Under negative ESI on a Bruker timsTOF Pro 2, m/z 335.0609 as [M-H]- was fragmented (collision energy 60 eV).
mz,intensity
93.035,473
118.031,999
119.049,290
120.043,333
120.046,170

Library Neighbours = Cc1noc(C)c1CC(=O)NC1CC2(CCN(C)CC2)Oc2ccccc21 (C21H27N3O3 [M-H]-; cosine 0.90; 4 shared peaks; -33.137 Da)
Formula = C16H14ClFN2O3
Smiles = NC(=O)COc1ccc(CNC(=O)c2cccc(F)c2Cl)cc1
Name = N-{[4-(carbamoylmethoxy)phenyl]methyl}-2-chloro-3-fluorobenzamide
